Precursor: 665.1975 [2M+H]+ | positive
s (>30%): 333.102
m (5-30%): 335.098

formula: C15H16N4O3S
precursor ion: C30H33N8O6S2+
instrument: Bruker timsTOF Pro 2
collision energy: 20 eV
ccs: 247.4
